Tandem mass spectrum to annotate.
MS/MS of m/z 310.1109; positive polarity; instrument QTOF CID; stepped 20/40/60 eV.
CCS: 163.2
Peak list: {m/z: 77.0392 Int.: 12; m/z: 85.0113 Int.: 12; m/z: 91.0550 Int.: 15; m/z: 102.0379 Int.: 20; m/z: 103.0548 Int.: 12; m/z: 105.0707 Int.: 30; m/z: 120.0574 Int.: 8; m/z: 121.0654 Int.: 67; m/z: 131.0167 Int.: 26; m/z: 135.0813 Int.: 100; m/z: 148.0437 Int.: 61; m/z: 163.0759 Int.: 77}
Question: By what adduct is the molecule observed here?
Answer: [M+H]+
Question: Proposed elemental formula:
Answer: C15H19NO4S
Question: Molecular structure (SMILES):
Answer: C(=O)(O)C1(NC(=O)CCc2cccc(OC)c2)CCSC1
